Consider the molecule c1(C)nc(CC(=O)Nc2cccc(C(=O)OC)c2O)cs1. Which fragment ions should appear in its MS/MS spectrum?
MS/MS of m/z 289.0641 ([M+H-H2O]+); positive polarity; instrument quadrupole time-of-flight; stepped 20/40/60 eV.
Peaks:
[257.0387,100] [289.0645,78] [229.0431,50] [112.0218,50] [70.9954,16] [160.0211,16] [201.0479,15] [275.0510,12]
Collision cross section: 162.7
